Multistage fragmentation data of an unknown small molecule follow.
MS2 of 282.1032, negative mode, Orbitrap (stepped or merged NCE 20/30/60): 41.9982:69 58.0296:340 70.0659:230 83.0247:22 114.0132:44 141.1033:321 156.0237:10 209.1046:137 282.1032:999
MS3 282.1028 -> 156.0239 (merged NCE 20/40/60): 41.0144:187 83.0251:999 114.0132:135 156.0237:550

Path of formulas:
C11H16N5O2S- -(C6H10N2O)-> C5H6N3OS-
Question: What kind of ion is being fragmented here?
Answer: [M-H]-
Question: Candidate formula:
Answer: C11H17N5O2S
Question: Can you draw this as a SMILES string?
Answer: C1CN(C(C)=O)CCN(C(=O)Nc2nnc(C)s2)C1
